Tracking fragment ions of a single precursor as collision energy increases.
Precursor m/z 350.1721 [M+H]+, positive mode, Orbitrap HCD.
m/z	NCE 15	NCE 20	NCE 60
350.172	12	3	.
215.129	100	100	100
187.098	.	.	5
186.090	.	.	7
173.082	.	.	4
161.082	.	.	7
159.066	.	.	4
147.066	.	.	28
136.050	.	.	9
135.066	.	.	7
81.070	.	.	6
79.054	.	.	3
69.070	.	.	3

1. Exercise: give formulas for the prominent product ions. 215.129 C12H15N4+; 147.066 C7H7N4+
2. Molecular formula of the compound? C18H19N7O
3. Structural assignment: c1cn2nc(OCC3CCN(c4ccn5nccc5n4)CC3)ccc2n1
4. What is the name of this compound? 4-({imidazo[1,2-b]pyridazin-6-yloxy}methyl)-1-{pyrazolo[1,5-a]pyrimidin-5-yl}piperidine
